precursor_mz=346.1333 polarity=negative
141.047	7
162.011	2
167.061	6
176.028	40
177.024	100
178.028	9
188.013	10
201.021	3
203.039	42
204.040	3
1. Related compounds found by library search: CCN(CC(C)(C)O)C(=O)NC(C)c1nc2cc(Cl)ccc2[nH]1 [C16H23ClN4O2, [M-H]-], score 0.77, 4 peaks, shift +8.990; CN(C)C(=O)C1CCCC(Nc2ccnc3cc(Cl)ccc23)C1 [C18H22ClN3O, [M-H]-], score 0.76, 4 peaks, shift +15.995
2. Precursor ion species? [M-H]-
3. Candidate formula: C18H22ClN3O2
4. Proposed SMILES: C1(Nc2ccnc3cc(Cl)ccc23)CCN(C(=O)CCOC)CC1
5. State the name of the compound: 1-{4-[(7-chloroquinolin-4-yl)amino]piperidin-1-yl}-3-methoxypropan-1-one
6. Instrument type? Bruker timsTOF Pro 2
7. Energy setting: 60 eV
8. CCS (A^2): 188.9
